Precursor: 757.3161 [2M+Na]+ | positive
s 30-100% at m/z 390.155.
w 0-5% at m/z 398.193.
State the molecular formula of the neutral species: C19H21N5O3
What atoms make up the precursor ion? C38H42N10NaO6+
Instrument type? Bruker timsTOF Pro 2
CE: 20 eV
CCS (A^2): 268.5
